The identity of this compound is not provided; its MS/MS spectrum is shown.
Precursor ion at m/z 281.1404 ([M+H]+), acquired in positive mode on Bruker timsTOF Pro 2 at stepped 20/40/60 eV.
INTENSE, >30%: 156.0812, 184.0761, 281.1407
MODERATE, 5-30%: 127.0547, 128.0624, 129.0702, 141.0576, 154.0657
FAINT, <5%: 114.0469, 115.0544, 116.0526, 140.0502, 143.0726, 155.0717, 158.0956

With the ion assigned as [M+H]+, the free molecule has mass 281.1404 - 1.0073 = 280.1331.
There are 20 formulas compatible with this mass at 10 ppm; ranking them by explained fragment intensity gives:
C16H16N4O +2.5 ppm, 94%
C9H13FN10 +8.0 ppm, 77%
C8H18ClFN8 +1.5 ppm, 76%
Formula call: C16H16N4O | +2.5 ppm | RDBE 11
Fragment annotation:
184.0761 C12H10NO+, loss of C4H7N3
156.0812 C11H10N+, loss of C5H7N3O
154.0657 C11H8N+, loss of C5H9N3O
141.0576 C10H7N+, loss of C6H10N3O
127.0547 C10H7+, loss of C6H10N4O
What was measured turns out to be Cc1ccc2cc(C(=O)Nc3cnn(C)c3)c(C)nc2c1, i.e. C16H16N4O.
